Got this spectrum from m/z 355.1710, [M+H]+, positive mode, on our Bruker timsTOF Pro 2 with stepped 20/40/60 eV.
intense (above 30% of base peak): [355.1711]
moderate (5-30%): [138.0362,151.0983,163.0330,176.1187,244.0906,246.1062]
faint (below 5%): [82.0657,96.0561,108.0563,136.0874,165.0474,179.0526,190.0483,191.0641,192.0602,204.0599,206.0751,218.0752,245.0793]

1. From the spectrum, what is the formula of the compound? C18H22N6S
2. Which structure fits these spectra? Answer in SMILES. Cc1nc(N2CCC(c3nncn3C3CC3)CC2)c2c(C)csc2n1
